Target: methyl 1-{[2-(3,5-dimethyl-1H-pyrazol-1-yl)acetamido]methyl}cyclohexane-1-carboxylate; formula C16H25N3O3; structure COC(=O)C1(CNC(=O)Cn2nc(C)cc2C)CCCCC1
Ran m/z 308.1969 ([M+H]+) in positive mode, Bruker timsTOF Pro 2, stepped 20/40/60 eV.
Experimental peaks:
over 30%: 109.077 [C6H9N2+], 276.171 [C15H22N3O2+], 308.198 [C16H26N3O3+], 248.177 [C14H22N3O+], 154.098 [C7H12N3O+]
5 to 30%: 95.086 [C7H11+], 166.098 [C8H12N3O+]
up to 5%: 97.077 [C5H9N2+], 79.054 [C6H7+], 82.065 [C5H8N+]
Ion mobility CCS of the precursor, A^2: 175.5
